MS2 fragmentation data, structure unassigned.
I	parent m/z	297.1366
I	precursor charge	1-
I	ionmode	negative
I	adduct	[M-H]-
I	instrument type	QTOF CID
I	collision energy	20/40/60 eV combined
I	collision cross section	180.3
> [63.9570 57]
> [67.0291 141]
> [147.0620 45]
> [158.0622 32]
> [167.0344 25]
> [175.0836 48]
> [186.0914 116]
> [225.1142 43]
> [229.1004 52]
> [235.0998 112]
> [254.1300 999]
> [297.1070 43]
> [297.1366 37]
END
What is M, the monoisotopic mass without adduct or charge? 298.1430. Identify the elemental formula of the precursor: C16H17N4O2-. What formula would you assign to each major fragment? 254.1300 C15H16N3O-; 235.0998 C14H11N4-; 229.1004 C13H13N2O2-; 186.0914 C12H12NO-; 67.0291 C3H3N2-. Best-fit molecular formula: C16H18N4O2. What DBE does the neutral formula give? 10. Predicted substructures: amide, benzene ring, pyrazole. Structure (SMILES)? NC(=O)C1c2ccccc2CCN1C(=O)CCn1cccn1.
